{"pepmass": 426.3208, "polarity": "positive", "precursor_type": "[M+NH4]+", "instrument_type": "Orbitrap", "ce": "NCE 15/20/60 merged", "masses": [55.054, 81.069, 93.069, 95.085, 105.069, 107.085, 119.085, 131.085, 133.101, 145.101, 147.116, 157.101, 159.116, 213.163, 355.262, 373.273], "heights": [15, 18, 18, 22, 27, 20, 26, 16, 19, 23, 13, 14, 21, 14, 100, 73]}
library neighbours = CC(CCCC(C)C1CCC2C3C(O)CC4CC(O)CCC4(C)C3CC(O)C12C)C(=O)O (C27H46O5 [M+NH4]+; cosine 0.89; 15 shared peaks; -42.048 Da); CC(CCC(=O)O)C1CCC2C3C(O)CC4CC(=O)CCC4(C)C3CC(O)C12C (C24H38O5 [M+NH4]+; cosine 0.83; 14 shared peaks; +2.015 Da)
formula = C24H40O5
np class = Terpenoids / Steroids
groups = carboxylic acid, alcohol, steroid-type tetracycle
smiles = CC(CCC(=O)O)C1CCC2C3C(O)CC4CC(O)CCC4(C)C3CC(O)C12C
name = cholic acid
reported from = Homo sapiens, Caenorhabditis elegans
